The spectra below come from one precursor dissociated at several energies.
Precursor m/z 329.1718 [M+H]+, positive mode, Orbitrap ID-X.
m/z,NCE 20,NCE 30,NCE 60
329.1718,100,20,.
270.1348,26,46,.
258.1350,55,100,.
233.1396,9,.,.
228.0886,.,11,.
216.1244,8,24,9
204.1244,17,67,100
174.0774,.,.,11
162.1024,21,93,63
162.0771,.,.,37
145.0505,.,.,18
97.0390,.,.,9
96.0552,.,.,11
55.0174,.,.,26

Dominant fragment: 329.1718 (C16H21N6O2+) at low energy, 204.1244 (C10H14N5+) at high energy.
formula: C16H20N6O2
smiles: c1(C(C)C)cc(NC(=O)C2CN(C(C)=O)C2)n(-c2ncccn2)n1
name: 1-acetyl-N-[3-(propan-2-yl)-1-(pyrimidin-2-yl)-1H-pyrazol-5-yl]azetidine-3-carboxamide
